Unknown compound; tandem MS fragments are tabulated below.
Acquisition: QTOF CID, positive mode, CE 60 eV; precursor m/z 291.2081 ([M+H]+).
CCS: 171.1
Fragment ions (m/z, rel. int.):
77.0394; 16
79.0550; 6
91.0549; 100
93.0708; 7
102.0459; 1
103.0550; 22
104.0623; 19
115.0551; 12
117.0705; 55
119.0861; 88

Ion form [M+H]+; neutral M computed as 291.2081 - 1.0073 = 290.2008.
9 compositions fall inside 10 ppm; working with C17H26N2O2 (+4.8 ppm; RDBE 6).
Can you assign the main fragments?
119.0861 C9H11+, loss of C8H16N2O2
117.0705 C9H9+, loss of C8H18N2O2
115.0551 C9H7+, loss of C8H20N2O2
104.0623 C8H8+, loss of C9H19N2O2
103.0550 C8H7+, loss of C9H20N2O2
91.0549 C7H7+, loss of C10H20N2O2; benzyl/tropylium
77.0394 C6H5+, loss of C11H22N2O2; phenyl
Substructures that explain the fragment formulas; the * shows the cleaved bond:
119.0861 *CCc1ccc(C)cc1
117.0705 *CCc1ccc(C)cc1
104.0623 *Cc1ccc(C)cc1
103.0550 *Cc1ccc(C)cc1
Identified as Cc1ccc(CCN(CC2CCCO2)C(=O)C(C)N)cc1 (molecular formula C17H26N2O2).
